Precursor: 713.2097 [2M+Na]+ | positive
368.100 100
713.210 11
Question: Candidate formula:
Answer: C15H15F4N3O2
Question: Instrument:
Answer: Bruker timsTOF Pro 2
Question: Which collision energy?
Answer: stepped 20/40/60 eV
Question: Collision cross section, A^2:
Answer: 274.0
